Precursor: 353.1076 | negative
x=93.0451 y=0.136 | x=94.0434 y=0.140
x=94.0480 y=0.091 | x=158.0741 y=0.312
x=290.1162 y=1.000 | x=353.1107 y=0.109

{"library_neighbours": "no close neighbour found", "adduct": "[M-H]-", "neutral_mass": "354.1150", "candidate_formulas": "C18H18N4O2S (-0.5 ppm), C12H24Cl2N6S (-3.2 ppm), C9H21ClF2N4O6 (+8.8 ppm); 90 CHNOPSFCl formulas within 10 ppm", "formula": "C18H18N4O2S", "precursor_ion": "C18H17N4O2S-", "smiles": "Cc1c(C(=O)Nc2cccc(CS(C)=O)c2)cnn1-c1ccccn1", "instrument": "Bruker timsTOF Pro 2", "collision_energy": "20/40/60 eV combined", "ccs": "202.3"}
